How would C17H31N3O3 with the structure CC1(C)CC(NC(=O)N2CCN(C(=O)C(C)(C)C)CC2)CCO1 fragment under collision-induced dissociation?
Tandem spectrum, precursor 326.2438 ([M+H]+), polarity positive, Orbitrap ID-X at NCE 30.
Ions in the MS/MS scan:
56.0494 36 C3H6N+
57.0698 999 C4H9+
69.0697 146 C5H9+
85.0759 31 C4H9N2+
87.0916 261 C4H11N2+
95.0854 455 C7H11+
113.0709 140 C5H9N2O+
113.0961 57 C7H13O+
130.0976 61 C5H12N3O+
168.1135 33 C8H14N3O+
171.1495 443 C9H19N2O+
175.1233 27 C11H15N2+
197.1286 24 C10H17N2O2+
214.1554 312 C10H20N3O2+
215.1396 36
240.1713 67 C12H22N3O2+
